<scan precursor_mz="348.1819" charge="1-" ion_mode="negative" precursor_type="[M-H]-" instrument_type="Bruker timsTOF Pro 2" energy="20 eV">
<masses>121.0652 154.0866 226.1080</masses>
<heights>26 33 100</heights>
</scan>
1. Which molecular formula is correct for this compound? C19H27NO5
2. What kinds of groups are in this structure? carboxylic acid; amide; benzene ring
3. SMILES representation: Cc1cccc(OCCC(=O)N(CCC(=O)O)C2CCOCC2)c1C
